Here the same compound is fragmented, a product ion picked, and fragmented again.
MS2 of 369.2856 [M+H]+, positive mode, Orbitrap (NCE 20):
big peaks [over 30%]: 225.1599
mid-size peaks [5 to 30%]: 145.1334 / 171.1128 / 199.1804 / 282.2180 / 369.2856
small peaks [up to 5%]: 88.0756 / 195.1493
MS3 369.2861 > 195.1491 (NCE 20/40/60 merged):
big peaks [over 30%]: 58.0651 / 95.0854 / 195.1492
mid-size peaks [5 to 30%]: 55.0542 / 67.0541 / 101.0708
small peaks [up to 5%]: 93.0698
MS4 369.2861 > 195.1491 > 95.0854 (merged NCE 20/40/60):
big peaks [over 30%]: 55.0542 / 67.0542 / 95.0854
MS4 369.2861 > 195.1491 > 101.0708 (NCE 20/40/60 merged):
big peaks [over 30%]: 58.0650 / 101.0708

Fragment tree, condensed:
C19H37N4O3+ -(C8H18N2O2)-> C11H19N2O+ -(C4H8N2O)-> C7H11+
C19H37N4O3+ -(C8H18N2O2)-> C11H19N2O+ -(C7H10)-> C4H9N2O+
formula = C19H36N4O3
smiles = CC(CNC(=O)NCC1(N2CCOCC2)CCCCC1)N1CCOCC1
